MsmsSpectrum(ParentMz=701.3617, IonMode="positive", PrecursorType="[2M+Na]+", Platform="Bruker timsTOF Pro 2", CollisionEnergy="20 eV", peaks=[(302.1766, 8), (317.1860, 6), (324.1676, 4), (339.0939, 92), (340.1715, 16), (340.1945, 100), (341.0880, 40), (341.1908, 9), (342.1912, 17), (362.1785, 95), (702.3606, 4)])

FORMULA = C18H29NO3S
GROUPS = amide, sulfone, piperidine
SMILES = O=C(C(C1CCC1)C1CCC1)N1CCCC2(CCS(=O)(=O)C2)C1
NAME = 7-(2,2-dicyclobutylacetyl)-2lambda6-thia-7-azaspiro[4.5]decane-2,2-dione
